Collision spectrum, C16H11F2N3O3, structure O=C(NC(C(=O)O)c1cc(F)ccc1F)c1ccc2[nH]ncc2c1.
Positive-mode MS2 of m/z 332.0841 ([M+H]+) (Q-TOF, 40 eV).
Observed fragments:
92.050, 7 | 115.036, 15 C6H5F2+ | 117.045, 10 C7H5N2+ | 118.052, 15 C7H6N2+ | 119.061, 49 C7H7N2+ | 127.036, 100 C7H5F2+ | 140.030, 3 C7H4F2N+ | 142.047, 5 C7H6F2N+ | 143.030, 15 C7H5F2O+ | 145.040, 38 C8H5N2O+ | 147.055, 4 C8H7N2O+ | 162.066, 9 C8H8N3O+ | 168.025, 42 C8H4F2NO+ | 286.080, 21 C15H10F2N3O+
